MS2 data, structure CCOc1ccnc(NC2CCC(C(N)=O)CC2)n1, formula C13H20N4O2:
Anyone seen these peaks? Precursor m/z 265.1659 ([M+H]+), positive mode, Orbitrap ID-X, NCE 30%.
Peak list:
126.0909 = 999; 140.0815 = 578; 265.1655 = 366; 83.0851 = 285; 112.0501 = 251; 237.1345 = 151; 81.0694 = 147; 109.0393 = 138; 127.0497 = 122; 248.1391 = 120; 194.0810 = 120; 178.0970 = 106; 108.0803 = 65
